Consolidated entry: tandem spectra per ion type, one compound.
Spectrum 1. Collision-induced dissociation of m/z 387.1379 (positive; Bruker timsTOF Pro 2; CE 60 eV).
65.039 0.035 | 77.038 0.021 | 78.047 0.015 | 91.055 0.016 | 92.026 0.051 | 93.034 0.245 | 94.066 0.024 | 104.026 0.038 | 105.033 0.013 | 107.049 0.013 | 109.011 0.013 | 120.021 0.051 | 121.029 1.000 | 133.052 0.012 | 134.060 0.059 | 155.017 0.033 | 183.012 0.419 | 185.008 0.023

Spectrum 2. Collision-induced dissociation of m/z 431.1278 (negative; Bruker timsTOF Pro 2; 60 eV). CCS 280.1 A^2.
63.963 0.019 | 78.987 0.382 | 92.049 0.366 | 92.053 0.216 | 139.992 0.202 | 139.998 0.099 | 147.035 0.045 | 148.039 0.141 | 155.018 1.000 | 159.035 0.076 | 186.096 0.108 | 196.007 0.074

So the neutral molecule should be 386.1306 from 387.1379 as [M+H]+, 386.1296 from 431.1278 as [M+HCOO]-.
- What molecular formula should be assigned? C20H22N2O4S
- Fragmentation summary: from the [M+H]+ precursor, 183.012 C8H7O3S+, 134.060 C8H8NO+, 121.029 C7H5O2+, 120.021 C7H4O2+, 93.034 C6H5O+
- In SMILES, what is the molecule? CS(=O)(=O)c1ccc(C(=O)N2CCCC(C(=O)Nc3ccccc3)C2)cc1
- Chemical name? 1-(4-methanesulfonylbenzoyl)-N-phenylpiperidine-3-carboxamide
